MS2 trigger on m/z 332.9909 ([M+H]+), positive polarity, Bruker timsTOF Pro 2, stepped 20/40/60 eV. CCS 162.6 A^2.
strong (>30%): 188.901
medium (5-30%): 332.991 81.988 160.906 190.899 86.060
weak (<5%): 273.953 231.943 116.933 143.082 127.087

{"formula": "C11H13BrN2O3S", "name": "4-(5-bromothiophene-3-carbonyl)-N-methylmorpholine-2-carboxamide", "smiles": "CNC(=O)C1CN(C(=O)c2csc(Br)c2)CCO1"}
